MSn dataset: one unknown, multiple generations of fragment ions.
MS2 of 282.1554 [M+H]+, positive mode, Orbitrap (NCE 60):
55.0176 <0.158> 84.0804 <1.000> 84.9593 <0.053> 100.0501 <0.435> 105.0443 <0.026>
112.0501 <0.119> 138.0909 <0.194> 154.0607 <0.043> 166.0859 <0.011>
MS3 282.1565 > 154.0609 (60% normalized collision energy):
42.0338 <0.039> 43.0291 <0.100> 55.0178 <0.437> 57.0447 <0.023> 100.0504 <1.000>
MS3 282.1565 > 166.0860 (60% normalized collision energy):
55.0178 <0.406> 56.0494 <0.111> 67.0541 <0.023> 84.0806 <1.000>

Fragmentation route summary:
C12H20N5O3+ -(C6H12N2O)-> C6H8N3O2+
C12H20N5O3+ -(C3H8N4O)-> C9H12NO2+
FORMULA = C12H19N5O3
SMILES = Cn1cnn(CCC(=O)N2CCCCC2C(N)=O)c1=O
